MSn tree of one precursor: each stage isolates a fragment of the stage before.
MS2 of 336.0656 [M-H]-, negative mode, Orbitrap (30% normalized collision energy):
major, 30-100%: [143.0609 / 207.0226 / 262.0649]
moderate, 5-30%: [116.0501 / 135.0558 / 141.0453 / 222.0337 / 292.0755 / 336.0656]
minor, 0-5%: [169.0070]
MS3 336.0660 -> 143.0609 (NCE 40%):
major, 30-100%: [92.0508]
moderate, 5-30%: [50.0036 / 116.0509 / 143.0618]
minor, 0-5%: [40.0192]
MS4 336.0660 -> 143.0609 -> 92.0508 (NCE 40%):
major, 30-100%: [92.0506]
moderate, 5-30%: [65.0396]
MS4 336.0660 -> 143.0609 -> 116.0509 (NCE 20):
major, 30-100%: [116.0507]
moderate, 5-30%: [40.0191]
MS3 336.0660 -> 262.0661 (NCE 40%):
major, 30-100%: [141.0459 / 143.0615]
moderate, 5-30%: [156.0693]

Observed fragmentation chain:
C14H14N3O5S- -(C5H7NO5S)-> C9H7N2- -(C3HN)-> C6H6N-
C14H14N3O5S- -(C5H7NO5S)-> C9H7N2- -(CHN)-> C8H6N-
C14H14N3O5S- -(C2H2O3)-> C12H12N3O2S-
- what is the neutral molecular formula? C14H15N3O5S
- Annotated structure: O=C(O)C1(NS(=O)(=O)c2cnn(-c3ccccc3)c2)CCOC1
